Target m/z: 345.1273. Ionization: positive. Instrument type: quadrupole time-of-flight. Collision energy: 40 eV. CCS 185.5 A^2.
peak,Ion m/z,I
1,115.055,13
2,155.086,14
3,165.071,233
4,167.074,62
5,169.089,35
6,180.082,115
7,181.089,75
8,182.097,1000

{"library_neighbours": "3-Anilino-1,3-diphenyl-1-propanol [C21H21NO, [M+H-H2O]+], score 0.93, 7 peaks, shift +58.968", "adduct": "[M+H]+", "formula": "C18H20N2O3S", "smiles": "O=C(CNc1ccccc1-c1ccccc1)NC1CCS(=O)(=O)C1"}
